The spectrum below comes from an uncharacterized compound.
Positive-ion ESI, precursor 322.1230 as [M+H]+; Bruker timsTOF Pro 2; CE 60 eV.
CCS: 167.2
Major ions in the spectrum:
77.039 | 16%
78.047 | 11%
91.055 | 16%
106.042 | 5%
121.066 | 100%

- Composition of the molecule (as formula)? C15H19N3O3S
- Structural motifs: methoxy, sulfonamide, benzene ring, imidazole
- Which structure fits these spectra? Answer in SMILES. S(=O)(=O)(NCc1ccc(OC)cc1)c1cn2c(n1)CCCC2
